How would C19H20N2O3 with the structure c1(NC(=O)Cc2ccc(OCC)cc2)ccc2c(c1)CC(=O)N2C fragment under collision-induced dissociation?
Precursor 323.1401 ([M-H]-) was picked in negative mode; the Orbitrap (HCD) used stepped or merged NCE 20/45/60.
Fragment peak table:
ProductMz | Relative
:--- | :---
323.139 | 100
161.071 | 65
187.050 | 45
106.042 | 38
146.048 | 13
172.027 | 5
160.063 | 4
132.021 | 4
107.050 | 2
41.998 | 2
